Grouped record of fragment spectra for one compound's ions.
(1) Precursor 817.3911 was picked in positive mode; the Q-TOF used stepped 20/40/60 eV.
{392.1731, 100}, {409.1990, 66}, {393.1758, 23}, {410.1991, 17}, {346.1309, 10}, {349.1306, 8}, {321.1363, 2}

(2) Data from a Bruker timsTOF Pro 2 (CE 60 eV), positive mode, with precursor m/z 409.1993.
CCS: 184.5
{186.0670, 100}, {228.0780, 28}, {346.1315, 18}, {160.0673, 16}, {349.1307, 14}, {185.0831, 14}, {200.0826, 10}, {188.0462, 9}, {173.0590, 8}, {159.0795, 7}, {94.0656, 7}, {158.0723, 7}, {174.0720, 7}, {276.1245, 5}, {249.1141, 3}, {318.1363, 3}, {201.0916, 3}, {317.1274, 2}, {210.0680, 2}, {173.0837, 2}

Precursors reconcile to 408.1919 from 817.3911 as [2M+H]+; 408.1920 from 409.1993 as [M+H]+.
{"formula": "C21H24N6O3", "fragments": "from the [M+H]+ precursor, 94.0656 C6H8N+", "smiles": "CCNC(=O)c1cccc(NC(=O)CCc2c(C)nc3c(C(N)=O)cnn3c2C)c1"}
